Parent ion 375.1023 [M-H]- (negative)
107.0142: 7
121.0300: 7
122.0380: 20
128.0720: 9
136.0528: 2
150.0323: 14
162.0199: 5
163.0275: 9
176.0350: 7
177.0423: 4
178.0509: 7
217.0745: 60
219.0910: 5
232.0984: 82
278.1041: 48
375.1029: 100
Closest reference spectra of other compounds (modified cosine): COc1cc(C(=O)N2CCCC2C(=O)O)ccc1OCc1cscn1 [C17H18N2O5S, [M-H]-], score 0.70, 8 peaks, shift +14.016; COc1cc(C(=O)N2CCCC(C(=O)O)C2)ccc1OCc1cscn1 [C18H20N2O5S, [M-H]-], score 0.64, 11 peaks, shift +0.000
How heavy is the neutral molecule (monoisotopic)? 376.1093
From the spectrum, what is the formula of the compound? C18H20N2O5S
Assign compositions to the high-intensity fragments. 278.1041 C14H16NO5-, 232.0984 C13H14NO3-, 122.0380 C7H6O2-
Precursor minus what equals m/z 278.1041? C4H3NS
Title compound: 1-{3-methoxy-4-[(1,3-thiazol-4-yl)methoxy]benzoyl}piperidine-4-carboxylic acid
Structural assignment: COc1cc(C(=O)N2CCC(C(=O)O)CC2)ccc1OCc1cscn1
Instrument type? Bruker timsTOF Pro 2
CE: 20/40/60 eV combined
Collision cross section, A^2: 180.6
